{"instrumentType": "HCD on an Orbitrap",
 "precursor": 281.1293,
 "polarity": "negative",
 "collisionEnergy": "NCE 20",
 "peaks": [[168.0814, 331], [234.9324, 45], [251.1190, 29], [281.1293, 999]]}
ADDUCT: [M-H]-
FORMULA: C17H18N2O2
PRECURSOR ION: C17H17N2O2-
FRAGMENTS: 168.0814 C12H10N-
SMILES: Cc1cccc(-c2cncc(C(=O)NC3CCOC3)c2)c1
NAME: 5-(3-methylphenyl)-N-(oxolan-3-yl)pyridine-3-carboxamide
